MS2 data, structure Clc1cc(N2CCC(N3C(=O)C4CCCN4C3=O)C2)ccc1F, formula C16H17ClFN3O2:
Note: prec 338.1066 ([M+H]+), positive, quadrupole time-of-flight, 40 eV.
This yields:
mass/charge	int	annotation
156.0019	25	C7H4ClFN+
158.0175	34	C7H6ClFN+
163.0799	14	C10H10FN+
196.0333	24	C10H8ClFN+
198.0485	100	C10H10ClFN+
241.0549	33	C11H11ClFN2O+
336.0915	9
338.1079	27	C16H18ClFN3O2+
